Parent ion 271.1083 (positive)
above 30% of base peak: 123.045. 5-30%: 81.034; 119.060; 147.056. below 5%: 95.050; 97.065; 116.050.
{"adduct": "[M+H]+", "candidate_formulas": "C15H14N2O3 (+2.2 ppm), C13H16F2N2S (+3.0 ppm), C7H19ClN6OS (-7.2 ppm); 28 CHNOPSFCl formulas within 10 ppm", "formula": "C15H14N2O3", "fragments": "147.056 C8H7N2O+; 123.045 C7H7O2+; 119.060 C7H7N2+; 116.050 C8H6N+; 81.034 C5H5O+", "smiles": "Cc1cc(C(=O)Nc2ccc3c(c2)CC(=O)N3)c(C)o1", "instrument": "Bruker timsTOF Pro 2", "collision_energy": "40 eV", "ccs": "166.7"}
